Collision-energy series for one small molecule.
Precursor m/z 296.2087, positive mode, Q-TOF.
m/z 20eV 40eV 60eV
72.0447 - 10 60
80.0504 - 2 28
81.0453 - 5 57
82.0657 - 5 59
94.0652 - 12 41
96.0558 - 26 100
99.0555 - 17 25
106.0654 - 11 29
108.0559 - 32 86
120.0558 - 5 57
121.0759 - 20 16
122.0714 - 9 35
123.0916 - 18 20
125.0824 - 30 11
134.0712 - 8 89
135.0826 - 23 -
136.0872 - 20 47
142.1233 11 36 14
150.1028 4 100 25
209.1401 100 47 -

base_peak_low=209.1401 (C10H17N4O+); base_peak_high=96.0558 (C4H6N3+)
What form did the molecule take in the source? [M+H]+
Identify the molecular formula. C14H25N5O2
What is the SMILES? CNC(=O)Cn1cc(NCC(C)(C)N2CCOCC2)cn1
Name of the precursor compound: N-methyl-2-(4-{[2-methyl-2-(morpholin-4-yl)propyl]amino}-1H-pyrazol-1-yl)acetamide
